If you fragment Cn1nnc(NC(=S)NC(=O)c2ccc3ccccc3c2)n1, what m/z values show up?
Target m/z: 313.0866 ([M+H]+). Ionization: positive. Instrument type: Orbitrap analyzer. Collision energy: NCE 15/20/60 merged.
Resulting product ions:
{"Mz": [127.0543, 145.0647, 155.0489, 155.0605], "intensity": [3, 23, 100, 27], "ann": ["C10H7+", "", "C11H7O+", ""]}
